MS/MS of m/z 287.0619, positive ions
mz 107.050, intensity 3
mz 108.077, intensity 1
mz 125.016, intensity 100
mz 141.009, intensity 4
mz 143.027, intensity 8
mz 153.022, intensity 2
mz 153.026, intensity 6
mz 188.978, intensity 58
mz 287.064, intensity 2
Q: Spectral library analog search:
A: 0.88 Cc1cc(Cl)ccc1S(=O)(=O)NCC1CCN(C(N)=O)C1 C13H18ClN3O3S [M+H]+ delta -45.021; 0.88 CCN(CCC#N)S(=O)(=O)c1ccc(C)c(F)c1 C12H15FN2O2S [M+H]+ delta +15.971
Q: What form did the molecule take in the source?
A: [M+H]+
Q: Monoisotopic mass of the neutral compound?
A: 286.0543
Q: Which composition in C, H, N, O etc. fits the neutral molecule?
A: C12H15ClN2O2S
Q: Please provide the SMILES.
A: c1(C)cc(Cl)ccc1S(=O)(=O)NC(CC)CC#N
Q: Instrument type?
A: Bruker timsTOF Pro 2
Q: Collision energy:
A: 20 eV
Q: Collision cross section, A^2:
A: 223.9
